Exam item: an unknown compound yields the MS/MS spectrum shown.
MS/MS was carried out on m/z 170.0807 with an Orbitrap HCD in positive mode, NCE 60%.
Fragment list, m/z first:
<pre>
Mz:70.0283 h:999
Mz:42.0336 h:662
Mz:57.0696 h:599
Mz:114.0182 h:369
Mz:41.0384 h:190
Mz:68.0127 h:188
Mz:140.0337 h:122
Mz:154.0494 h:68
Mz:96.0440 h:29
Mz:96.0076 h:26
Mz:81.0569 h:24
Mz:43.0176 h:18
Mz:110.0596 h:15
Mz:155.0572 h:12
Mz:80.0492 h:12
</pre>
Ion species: [M+H]+
What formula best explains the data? C8H11NO3
Substructures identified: carboxylic acid
Tentative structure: CC(C)(C)c1ncc(C(=O)O)o1
